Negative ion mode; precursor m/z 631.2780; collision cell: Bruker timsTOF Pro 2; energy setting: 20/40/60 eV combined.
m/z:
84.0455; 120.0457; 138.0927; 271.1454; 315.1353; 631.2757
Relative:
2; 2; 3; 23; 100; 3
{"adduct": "[2M-H]-", "formula": "C17H20N2O4", "fragments": "315.1353 C17H19N2O4-, 271.1454 C16H19N2O2-", "smiles": "O=C(O)c1cccc(C(=O)N2CCC(NC(=O)C3CC3)CC2)c1"}
